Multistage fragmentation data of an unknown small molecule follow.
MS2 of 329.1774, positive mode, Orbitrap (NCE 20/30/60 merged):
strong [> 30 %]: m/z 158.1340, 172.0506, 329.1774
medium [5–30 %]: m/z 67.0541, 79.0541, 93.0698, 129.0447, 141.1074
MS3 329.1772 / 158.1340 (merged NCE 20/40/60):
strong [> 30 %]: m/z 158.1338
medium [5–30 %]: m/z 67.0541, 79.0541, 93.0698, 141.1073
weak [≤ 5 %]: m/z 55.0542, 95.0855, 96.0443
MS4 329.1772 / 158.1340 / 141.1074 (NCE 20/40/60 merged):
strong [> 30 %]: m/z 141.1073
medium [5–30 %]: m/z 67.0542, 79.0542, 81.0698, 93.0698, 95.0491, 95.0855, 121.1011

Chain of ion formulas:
C18H22FN4O+, minus C9H5N3O gives C9H17FN+, minus H3N gives C9H14F+
Adduct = [M+H]+
Formula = C18H21FN4O
Smiles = O=C(Nc1cc2ccccc2nn1)N1C2CCC1CC(CCF)C2
